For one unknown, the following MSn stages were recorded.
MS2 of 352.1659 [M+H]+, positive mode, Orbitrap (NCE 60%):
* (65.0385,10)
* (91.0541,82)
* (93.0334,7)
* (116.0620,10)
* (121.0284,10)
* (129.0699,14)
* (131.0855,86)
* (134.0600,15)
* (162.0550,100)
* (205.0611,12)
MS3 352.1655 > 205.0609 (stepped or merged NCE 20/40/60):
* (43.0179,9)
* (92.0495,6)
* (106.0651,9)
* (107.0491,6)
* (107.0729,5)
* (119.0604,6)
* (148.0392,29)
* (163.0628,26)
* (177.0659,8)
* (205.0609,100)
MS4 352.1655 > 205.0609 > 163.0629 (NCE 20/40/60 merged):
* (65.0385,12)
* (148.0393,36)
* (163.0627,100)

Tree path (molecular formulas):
C20H22N3O3+ -(C10H13N)-> C10H9N2O3+ -(CNO)-> C9H9NO2+
Q: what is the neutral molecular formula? C20H21N3O3
Compound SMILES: Cn1c(=O)oc2ccc(CNC(=O)NCC3CC3c3ccccc3)cc21
